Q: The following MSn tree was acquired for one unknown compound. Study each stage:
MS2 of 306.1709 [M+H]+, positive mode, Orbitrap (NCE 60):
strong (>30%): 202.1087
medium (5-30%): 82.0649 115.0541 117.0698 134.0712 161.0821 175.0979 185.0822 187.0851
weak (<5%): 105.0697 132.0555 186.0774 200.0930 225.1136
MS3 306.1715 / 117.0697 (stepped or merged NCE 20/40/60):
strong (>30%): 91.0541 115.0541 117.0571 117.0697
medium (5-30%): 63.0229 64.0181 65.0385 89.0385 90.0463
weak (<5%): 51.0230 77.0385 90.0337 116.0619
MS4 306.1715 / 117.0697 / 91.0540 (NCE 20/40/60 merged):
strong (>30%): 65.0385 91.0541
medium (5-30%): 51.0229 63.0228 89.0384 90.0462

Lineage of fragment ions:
C18H20N5+, minus C9H11N5 gives C9H9+, minus C2H2 gives C7H7+
{"formula": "C18H19N5", "smiles": "Cc1cc(C)n(-c2nccnc2N2CCc3ccccc3C2)n1"}
